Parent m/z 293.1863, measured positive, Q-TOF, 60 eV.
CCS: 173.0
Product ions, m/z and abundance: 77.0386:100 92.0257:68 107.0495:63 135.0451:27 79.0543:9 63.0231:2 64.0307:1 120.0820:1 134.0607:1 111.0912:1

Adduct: [M+H]+
Formula: C16H24N2O3
Smiles: COc1cccc(C(=O)N2CC(C)N(CCO)C(C)C2)c1
